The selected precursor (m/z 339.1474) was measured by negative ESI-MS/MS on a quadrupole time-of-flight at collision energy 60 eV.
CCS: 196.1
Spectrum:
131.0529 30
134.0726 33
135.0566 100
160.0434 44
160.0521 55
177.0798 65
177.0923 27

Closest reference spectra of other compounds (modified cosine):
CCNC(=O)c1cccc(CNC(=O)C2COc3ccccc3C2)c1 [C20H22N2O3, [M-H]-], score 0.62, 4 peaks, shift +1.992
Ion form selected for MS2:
[M-H]-
Formula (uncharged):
C18H20N4O3
What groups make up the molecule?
amide, benzene ring, pyrrolidine, pyrimidine
Any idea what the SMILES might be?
C=CCOc1ccccc1C(=O)N1CCC(c2cc(O)nc(N)n2)C1
